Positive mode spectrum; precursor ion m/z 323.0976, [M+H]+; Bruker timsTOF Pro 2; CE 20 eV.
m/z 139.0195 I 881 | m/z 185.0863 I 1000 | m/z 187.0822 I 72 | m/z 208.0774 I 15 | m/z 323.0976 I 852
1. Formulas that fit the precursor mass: C9H18F3N2O5P (-0.7 ppm), C14H15FN4O2S (+1.1 ppm), C11H13F3N4O4 (+4.5 ppm); 72 CHNOPSFCl formulas within 10 ppm
2. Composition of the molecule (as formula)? C14H15FN4O2S
3. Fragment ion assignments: 139.0195 C7H4FO2+
4. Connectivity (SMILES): Cc1nsc(N2CCN(C(=O)c3ccc(O)cc3F)CC2)n1
